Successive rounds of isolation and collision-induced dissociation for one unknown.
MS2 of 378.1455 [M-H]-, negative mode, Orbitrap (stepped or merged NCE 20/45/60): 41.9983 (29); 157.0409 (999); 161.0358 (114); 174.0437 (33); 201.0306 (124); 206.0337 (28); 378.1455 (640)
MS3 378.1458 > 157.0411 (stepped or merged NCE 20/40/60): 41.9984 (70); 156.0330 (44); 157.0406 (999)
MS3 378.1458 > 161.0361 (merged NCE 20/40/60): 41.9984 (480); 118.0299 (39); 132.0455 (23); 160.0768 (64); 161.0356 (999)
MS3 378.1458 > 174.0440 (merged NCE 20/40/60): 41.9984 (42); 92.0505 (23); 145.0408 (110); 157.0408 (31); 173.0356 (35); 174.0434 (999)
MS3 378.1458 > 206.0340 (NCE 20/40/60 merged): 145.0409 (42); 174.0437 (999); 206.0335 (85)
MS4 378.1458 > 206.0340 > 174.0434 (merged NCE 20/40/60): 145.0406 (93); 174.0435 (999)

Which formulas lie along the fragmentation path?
C21H20N3O4- -(C12H15NO3)-> C9H5N2O-
C21H20N3O4- -(C13H15NO2)-> C8H5N2O2-
C21H20N3O4- -(C12H14NO2)-> C9H6N2O2-
Question: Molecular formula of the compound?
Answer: C21H21N3O4
Question: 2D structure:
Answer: COc1ccc(C2CCCN2C(=O)Cn2c(=O)[nH]c3ccccc3c2=O)cc1
